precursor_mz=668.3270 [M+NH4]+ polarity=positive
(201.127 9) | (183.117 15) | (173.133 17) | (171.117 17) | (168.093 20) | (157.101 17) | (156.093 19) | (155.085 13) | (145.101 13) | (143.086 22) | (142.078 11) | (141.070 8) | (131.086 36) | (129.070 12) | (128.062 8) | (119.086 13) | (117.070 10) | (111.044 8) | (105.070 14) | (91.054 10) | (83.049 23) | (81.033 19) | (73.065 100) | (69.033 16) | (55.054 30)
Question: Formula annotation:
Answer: C33H46O13
Question: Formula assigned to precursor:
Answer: C33H50NO13+
Question: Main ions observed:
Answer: 143.086 C11H11+; 131.086 C10H11+; 105.070 C8H9+; 83.049 C5H7O+; 81.033 C5H5O+; 73.065 C4H9O+; 69.033 C4H5O+; 55.054 C4H7+
Question: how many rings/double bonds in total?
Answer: 11
Question: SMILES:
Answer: CCC(C)(OC(C)=O)C(=O)OC1C(OC(C)=O)CC2C(C)(C3CC4C=COC4O3)C(C)CC(OC(C)=O)C2(COC(C)=O)C12CO2
Question: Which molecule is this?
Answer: Clerodendrin b acetate
Question: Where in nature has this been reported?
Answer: Volkameria inermis
Question: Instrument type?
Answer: Orbitrap ID-X
Question: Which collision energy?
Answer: NCE 60
